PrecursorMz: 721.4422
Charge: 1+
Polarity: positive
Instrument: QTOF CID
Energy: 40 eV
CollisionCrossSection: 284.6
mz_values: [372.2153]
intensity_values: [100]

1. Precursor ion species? [2M+Na]+
2. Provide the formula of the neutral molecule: C20H31NO4
3. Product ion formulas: 372.2153 C20H31NNaO4+
